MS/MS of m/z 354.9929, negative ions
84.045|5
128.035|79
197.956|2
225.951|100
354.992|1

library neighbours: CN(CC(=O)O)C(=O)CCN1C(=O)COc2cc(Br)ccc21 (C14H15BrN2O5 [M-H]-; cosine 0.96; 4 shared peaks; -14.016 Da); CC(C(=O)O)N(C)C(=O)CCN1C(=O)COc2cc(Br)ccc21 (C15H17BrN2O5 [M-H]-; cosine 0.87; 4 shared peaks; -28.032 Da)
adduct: [M-H]-
formula: C13H13BrN2O5
rdbe: 8
groups: carboxylic acid; amide; lactam; benzene ring; aryl bromide
smiles: O=C(O)CNC(=O)CCN1C(=O)COc2cc(Br)ccc21
instrument: Bruker timsTOF Pro 2
collision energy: 20 eV
ccs: 175.4
